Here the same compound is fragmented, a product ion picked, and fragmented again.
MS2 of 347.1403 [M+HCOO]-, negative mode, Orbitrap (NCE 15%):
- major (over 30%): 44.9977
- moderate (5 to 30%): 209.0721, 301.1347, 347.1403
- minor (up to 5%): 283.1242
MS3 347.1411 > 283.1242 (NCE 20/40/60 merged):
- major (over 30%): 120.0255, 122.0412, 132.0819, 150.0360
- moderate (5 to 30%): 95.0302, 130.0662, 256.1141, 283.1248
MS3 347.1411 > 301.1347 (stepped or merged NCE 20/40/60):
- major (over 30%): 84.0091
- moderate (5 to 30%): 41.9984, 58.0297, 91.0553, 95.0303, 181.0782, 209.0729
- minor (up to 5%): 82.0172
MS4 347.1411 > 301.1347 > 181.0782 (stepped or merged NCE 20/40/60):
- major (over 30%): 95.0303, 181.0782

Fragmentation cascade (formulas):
C18H20FN2O4- -(CH4O3)-> C17H16FN2O-
C18H20FN2O4- -(CH2O2)-> C17H18FN2O2- -(C8H8O)-> C9H10FN2O-
Formula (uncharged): C17H19FN2O2. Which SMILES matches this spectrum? O=C(NCc1ccc(F)cc1)NCC(O)Cc1ccccc1.
